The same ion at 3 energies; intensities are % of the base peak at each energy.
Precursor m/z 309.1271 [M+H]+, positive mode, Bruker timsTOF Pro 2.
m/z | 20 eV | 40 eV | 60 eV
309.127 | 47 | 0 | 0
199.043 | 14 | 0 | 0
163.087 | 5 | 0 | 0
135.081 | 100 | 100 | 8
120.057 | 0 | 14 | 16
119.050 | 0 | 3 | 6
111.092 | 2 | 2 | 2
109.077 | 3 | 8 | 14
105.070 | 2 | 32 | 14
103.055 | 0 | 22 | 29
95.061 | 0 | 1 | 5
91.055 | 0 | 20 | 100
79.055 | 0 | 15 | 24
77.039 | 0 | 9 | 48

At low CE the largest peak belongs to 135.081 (C9H11O+); by high CE, 91.055 (C7H7+) is largest.
{"formula": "C15H20N2O3S", "smiles": "CCc1nc(C)cn1S(=O)(=O)c1cc(OC)c(C)cc1C", "name": "2-ethyl-1-(5-methoxy-2,4-dimethylbenzenesulfonyl)-4-methyl-1H-imidazole"}
